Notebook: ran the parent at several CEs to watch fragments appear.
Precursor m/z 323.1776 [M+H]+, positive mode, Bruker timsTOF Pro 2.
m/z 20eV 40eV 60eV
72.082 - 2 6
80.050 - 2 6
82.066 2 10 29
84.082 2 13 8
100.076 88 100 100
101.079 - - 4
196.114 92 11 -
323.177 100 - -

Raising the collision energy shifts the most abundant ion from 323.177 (C17H24FN2O3+) to 100.076 (C5H10NO+).
- Elemental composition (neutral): C17H23FN2O3
- Deduced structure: CC1OCCNC1C(=O)N1CCC(Oc2ccc(F)cc2)CC1
- Exam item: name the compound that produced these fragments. (2R,3S)-3-[4-(4-fluorophenoxy)piperidine-1-carbonyl]-2-methylmorpholine
